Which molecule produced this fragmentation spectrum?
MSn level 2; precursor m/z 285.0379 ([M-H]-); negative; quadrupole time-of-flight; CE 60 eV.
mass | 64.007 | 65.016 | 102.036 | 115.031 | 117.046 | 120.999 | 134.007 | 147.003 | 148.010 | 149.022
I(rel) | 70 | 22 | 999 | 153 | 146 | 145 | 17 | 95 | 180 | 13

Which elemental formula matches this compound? C11H14N2O3S2
Groups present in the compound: methoxy, aniline nitrogen, sulfonamide, benzene ring
SMILES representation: COC(C)CS(=O)(=O)Nc1nsc2ccccc12
